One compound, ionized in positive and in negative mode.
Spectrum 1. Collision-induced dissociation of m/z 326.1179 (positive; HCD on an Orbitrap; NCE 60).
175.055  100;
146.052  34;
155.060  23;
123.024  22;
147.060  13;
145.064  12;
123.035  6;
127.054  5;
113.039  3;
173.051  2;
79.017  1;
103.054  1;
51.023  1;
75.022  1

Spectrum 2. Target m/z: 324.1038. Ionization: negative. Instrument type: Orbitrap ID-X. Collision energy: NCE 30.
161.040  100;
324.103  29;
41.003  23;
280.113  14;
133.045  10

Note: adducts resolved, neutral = 325.1106 from 326.1179 as [M+H]+; 325.1111 from 324.1038 as [M-H]-.
Provide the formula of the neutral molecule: C19H16FNO3. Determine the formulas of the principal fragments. from the [M+H]+ precursor, 175.055 C11H8FO+, 147.060 C10H8F+, 146.052 C10H7F+, 145.064 C10H9O+, 127.054 C10H7+. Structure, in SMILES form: O=C(O)c1ccc(CNCc2ccc(-c3ccccc3F)o2)cc1. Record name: 4-[({[5-(2-fluorophenyl)furan-2-yl]methyl}amino)methyl]benzoic acid.
